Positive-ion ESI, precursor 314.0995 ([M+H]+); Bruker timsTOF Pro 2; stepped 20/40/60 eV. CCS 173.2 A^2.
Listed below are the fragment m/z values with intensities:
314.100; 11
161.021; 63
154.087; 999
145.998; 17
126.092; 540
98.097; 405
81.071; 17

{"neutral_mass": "313.0919", "precursor_ion": "C13H20N3O2S2+", "fragments": "154.087 C8H12NO2+, 126.092 C7H12NO+, 98.097 C6H12N+", "formula": "C13H19N3O2S2", "rdbe": "6", "groups": "amide, lactam, thioether, thiazole", "smiles": "CSc1sc(NC(=O)CN2CCCCCC2=O)nc1C"}
